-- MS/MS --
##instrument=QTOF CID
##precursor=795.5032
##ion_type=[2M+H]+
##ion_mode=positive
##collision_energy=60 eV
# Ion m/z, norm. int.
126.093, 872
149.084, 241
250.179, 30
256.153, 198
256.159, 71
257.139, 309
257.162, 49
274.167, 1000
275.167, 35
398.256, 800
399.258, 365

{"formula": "C22H31N5O2", "precursor_ion": "C44H63N10O4+", "fragments": "398.256 C22H32N5O2+, 274.167 C14H20N5O+, 257.139 C14H17N4O+, 149.084 C7H9N4+, 126.093 C7H12NO+", "groups": "amide, pyridine, pyrazole", "smiles": "Cc1n[nH]c2ncc(NC(=O)C3CCC(NC(=O)CC4CCCCC4)CC3)cc12", "name": "4-(2-cyclohexylacetamido)-N-{3-methyl-1H-pyrazolo[3,4-b]pyridin-5-yl}cyclohexane-1-carboxamide"}
